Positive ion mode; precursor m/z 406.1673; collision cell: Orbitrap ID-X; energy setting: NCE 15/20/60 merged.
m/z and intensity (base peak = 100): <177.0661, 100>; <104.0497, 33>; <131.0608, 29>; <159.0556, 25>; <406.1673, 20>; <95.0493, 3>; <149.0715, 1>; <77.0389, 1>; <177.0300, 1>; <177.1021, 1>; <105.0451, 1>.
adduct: [M+H]+
formula: C22H20FN5O2
smiles: c1c(C)cc2cn[nH]c2c1C(=O)N1CCCC(c2nc(-c3cccc(F)c3)no2)C1
